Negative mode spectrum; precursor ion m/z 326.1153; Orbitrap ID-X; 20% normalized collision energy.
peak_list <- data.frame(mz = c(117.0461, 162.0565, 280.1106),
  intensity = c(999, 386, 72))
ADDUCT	[M+HCOO]-
NEUTRAL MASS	281.1164
FORMULA	C16H15N3O2
FRAGMENTS	280.1106 C16H14N3O2-; 162.0565 C9H8NO2-; 117.0461 C7H5N2-
SMILES	N#Cc1ccc(NC(=O)NCC(O)c2ccccc2)cc1
